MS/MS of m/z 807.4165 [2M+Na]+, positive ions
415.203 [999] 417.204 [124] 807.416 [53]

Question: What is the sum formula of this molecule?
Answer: C21H32N2O3S
Question: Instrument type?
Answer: Bruker timsTOF Pro 2
Question: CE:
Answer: 20 eV
Question: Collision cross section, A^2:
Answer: 294.7
